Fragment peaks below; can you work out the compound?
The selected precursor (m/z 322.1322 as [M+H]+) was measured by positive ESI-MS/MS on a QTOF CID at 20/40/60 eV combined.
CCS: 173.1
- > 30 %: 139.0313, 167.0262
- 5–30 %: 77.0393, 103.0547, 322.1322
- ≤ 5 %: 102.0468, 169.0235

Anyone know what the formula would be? C16H20ClN3O2. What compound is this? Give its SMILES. Cc1cc(C(=O)N2CCC3C(C2)NC(=O)N3C)c(C)cc1Cl.
